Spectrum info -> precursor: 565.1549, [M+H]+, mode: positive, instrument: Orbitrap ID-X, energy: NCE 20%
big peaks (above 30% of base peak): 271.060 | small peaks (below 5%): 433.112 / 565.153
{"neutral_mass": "564.1479", "formula": "C26H28O14", "fragments": "433.112 C21H21O10+; 271.060 C15H11O5+", "neutral_losses": "C5H8O4 (an anhydropentose) to 433.112", "np_class": "Shikimates and Phenylpropanoids; Flavonoids", "groups": "phenol; alcohol; glycoside; benzene ring", "smiles": "O=c1cc(-c2ccc(O)cc2)oc2cc(OC3OC(CO)C(O)C(O)C3OC3OCC(O)(CO)C3O)cc(O)c12", "name": "apiin", "reported_from": "Petroselinum crispum, Linum salsoloides, Limonium axillare, Lens culinaris and 1 more"}
